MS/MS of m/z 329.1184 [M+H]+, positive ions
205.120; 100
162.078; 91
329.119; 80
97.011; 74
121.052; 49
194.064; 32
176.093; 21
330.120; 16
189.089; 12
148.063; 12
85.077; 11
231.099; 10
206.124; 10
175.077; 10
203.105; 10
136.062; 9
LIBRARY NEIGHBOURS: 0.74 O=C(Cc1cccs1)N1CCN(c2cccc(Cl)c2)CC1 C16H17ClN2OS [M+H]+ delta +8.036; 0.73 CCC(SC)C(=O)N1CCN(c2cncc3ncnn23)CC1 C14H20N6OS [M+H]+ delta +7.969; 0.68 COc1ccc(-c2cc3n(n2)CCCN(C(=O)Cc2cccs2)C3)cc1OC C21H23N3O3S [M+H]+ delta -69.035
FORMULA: C15H16N6OS
FRAGMENTS: 205.120 C9H13N6+; 194.064 C10H12NOS+; 162.078 C7H8N5+; 121.052 C5H5N4+; 97.011 C5H5S+
SMILES: n1ncn2nc(N3CCN(C(=O)Cc4cccs4)CC3)ccc12
NAME: 2-(thiophen-2-yl)-1-(4-{[1,2,4]triazolo[4,3-b]pyridazin-6-yl}piperazin-1-yl)ethan-1-one
INSTRUMENT: Bruker timsTOF Pro 2
COLLISION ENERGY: 40 eV
CCS: 169.9
